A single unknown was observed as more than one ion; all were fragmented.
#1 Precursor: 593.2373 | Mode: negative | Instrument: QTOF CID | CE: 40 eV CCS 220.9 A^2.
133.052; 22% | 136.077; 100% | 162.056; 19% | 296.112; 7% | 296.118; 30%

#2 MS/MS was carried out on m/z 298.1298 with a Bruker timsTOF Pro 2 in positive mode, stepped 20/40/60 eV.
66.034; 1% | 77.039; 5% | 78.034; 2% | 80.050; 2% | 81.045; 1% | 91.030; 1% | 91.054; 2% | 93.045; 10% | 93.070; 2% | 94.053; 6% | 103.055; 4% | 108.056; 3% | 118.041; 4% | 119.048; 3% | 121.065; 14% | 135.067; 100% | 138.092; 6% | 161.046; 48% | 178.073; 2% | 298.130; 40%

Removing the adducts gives 297.1223 from 593.2373 as [2M-H]-; 297.1225 from 298.1298 as [M+H]+.
FORMULA	C15H15N5O2
FRAGMENTS	from the [M+H]+ precursor, 161.046 C7H5N4O+, 138.092 C8H12NO+, 135.067 C6H7N4+, 121.065 C8H9O+, 77.039 C6H5+
SMILES	c1(O)cccc(CCNC(=O)Nc2nc3ccccn3n2)c1
